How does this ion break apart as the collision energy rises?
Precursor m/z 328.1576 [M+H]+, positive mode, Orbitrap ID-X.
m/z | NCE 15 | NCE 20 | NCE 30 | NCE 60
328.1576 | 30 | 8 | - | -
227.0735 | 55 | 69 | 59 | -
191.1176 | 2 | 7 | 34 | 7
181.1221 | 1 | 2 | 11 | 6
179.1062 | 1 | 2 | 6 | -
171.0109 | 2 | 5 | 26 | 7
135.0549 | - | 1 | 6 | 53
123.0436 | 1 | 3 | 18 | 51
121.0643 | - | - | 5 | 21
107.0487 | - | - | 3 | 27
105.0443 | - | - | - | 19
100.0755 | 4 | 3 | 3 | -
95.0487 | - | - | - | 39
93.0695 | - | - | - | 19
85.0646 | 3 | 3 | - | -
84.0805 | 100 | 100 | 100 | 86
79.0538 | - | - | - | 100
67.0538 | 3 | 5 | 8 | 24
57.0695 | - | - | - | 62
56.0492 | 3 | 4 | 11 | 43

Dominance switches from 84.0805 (C5H10N+) to 79.0538 (C6H7+) across the collision energy range.
- Which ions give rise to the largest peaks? 227.0735 C11H15O3S+; 171.0109 C7H7O3S+; 121.0643 C8H9O+; 107.0487 C7H7O+; 93.0695 C7H9+; 84.0805 C5H10N+; 79.0538 C6H7+; 67.0538 C5H7+
- Formula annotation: C16H25NO4S
- Deduced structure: CCCCOc1ccc(S(=O)(=O)NCC2CCCO2)cc1C
